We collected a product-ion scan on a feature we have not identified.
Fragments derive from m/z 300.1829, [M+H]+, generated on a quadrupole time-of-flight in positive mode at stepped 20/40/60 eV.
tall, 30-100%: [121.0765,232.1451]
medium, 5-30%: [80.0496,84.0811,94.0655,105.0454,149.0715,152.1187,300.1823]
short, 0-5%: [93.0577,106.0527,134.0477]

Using [M+H]+, the arithmetic 300.1829 - 1.0073 gives 299.1756 Da for M.
Formula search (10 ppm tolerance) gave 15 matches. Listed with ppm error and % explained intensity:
C13H22FN5O2 -0.4 ppm, 60%
C14H26N3O2P -2.1 ppm, 60%
C16H21N5O +3.4 ppm, 100%
Most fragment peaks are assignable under C16H21N5O, so it is kept (+3.4 ppm, RDBE 9).
Interpretation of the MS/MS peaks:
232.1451 C13H18N3O+, loss of C3H4N2
152.1187 C8H14N3+, loss of C8H8N2O
149.0715 C8H9N2O+, loss of C8H13N3
121.0765 C7H9N2+, loss of C9H13N3O
94.0655 C6H8N+, loss of C10H14N4O
84.0811 C5H10N+, loss of C11H12N4O
80.0496 C5H6N+, loss of C11H16N4O
Fragments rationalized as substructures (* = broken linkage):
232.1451 *CC1CCCN1C(=O)C1CC1c1cnn(C)c1
152.1187 *N1CCCC1Cn1cccn1
149.0715 *C(=O)C1CC1c1cnn(C)c1
121.0765 *C1CC1c1cnn(C)c1
Output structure Cn1cc(C2CC2C(=O)N2CCCC2Cn2cccn2)cn1, formula C16H21N5O.
Remember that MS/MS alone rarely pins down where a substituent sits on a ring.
